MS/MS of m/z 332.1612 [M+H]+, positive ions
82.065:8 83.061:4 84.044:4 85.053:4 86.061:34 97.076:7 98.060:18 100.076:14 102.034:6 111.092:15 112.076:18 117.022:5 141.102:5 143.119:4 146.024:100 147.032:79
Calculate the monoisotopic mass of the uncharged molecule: 331.1532. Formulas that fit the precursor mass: C17H21N3O4 (+2.2 ppm), C20H20F3N (-2.6 ppm), C14H28ClF2NOS (-2.7 ppm); 44 CHNOPSFCl formulas within 10 ppm. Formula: C17H21N3O4. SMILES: COc1cc(C#N)ccc1OCC(=O)N1CCN2CCOCC2C1. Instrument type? Bruker timsTOF Pro 2. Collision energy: 60 eV. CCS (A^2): 176.2.
